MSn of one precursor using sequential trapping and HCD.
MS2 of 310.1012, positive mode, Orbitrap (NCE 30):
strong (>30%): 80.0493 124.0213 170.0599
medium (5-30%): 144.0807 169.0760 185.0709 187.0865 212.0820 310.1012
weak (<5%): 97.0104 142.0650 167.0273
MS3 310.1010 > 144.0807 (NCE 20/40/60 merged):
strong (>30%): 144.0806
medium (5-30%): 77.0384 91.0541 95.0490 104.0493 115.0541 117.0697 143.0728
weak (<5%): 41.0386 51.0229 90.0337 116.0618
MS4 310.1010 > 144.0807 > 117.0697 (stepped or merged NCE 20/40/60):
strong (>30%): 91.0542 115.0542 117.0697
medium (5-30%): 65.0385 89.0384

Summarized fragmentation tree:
C17H16N3OS+ -(C7H6N2OS)-> C10H10N+ -(CHN)-> C9H9+
Adduct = [M+H]+
Formula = C17H15N3OS
Smiles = Cc1ccsc1C=NNC(=O)c1ccc(-n2cccc2)cc1
